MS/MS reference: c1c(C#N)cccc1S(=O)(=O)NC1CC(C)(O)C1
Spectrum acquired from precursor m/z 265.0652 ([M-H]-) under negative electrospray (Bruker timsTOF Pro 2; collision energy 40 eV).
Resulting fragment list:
m/z (Th)	I(rel)	Ion
77.9655	7	NO2S-
79.9815	3	H2NO2S-
102.0350	12	C7H4N-
116.0507	4
117.0459	100
118.0301	6
181.0079	30	C7H5N2O2S-
